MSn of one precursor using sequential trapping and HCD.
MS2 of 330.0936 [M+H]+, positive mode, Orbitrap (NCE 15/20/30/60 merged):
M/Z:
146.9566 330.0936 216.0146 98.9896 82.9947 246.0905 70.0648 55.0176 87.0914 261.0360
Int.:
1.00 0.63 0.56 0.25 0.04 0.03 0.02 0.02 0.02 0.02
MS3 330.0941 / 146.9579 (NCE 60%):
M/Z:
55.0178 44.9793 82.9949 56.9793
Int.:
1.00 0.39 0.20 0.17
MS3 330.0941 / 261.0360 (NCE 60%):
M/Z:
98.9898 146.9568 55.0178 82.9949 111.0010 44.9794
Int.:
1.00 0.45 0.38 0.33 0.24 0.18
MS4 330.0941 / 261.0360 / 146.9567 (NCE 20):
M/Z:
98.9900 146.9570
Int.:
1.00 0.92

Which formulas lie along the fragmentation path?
C13H20N3O3S2+, minus C9H17N3O gives C4H3O2S2+
C13H20N3O3S2+, minus C4H7N gives C9H13N2O3S2+, minus C5H10N2O gives C4H3O2S2+
{"formula": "C13H19N3O3S2", "smiles": "O=C(C1CCCN1S(=O)(=O)c1cccs1)N1CCNCC1"}
